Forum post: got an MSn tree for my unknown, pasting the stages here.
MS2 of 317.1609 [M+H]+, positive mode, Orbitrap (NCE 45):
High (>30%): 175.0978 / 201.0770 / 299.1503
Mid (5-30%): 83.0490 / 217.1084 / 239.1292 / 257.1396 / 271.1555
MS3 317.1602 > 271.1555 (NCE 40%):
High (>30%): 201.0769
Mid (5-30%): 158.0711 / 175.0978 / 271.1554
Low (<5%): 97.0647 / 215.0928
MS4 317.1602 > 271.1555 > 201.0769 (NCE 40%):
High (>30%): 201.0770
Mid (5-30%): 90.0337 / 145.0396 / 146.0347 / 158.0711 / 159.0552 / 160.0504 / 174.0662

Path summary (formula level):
C16H21N4O3+ -(CH2O2)-> C15H19N4O+ -(C5H10)-> C10H9N4O+
{"formula": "C16H20N4O3", "smiles": "Cn1cnnc1-c1cccc(NC(=O)CC(C)(C)CC(=O)O)c1"}
